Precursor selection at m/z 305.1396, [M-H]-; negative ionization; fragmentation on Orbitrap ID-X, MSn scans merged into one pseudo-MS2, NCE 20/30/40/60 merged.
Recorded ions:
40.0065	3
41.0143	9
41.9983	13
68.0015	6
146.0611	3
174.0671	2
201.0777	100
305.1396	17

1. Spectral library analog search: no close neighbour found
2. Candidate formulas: C12H23ClN4O3 (+3.3 ppm), C18H18N4O (-3.9 ppm), C18H23FOS (+4.9 ppm); 15 CHNOPSFCl formulas within 5 ppm
3. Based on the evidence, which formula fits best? C18H18N4O
4. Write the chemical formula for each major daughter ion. 201.0777 C10H9N4O-; 41.9983 CNO-
5. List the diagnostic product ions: 41.9983 = cyanate
6. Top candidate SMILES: c1ccc(CCNc2nc(=O)c(Cc3ccccc3)n[nH]2)cc1
7. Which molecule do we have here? 6-benzyl-3-(phenethylamino)-1,2,4-triazin-5(4H)-one
